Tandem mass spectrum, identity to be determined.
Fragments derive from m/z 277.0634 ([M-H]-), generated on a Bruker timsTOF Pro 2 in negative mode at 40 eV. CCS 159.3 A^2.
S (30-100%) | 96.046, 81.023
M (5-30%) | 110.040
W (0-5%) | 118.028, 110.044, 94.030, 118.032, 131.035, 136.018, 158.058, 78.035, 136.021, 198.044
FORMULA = C13H11FN2O4
SMILES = Cc1cc(CC(=O)Nc2cc(C(=O)O)ccc2F)no1
